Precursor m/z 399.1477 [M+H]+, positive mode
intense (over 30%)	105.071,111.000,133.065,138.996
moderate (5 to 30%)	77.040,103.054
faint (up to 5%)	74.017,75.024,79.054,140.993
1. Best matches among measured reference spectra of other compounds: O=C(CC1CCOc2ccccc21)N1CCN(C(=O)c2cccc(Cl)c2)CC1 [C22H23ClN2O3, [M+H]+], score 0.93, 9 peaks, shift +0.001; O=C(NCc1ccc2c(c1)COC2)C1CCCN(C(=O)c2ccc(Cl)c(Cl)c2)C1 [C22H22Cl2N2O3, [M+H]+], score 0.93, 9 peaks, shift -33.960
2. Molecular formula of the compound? C22H23ClN2O3
3. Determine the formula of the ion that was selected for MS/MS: C22H24ClN2O3+
4. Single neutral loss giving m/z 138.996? C15H20N2O2
5. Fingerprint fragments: 77.040 = phenyl
6. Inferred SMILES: O=C(CC1CCOc2ccccc21)N1CCN(C(=O)c2ccc(Cl)cc2)CC1
7. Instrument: Bruker timsTOF Pro 2
8. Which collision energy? 60 eV
9. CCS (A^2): 196.0
